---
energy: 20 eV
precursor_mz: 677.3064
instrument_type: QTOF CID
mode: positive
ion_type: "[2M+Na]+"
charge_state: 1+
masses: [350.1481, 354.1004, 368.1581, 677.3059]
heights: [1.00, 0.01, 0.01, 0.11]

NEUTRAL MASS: 327.1583
FORMULA: C18H21N3O3
FRAGMENTS: 350.1481 C18H21N3NaO3+
RDBE: 10
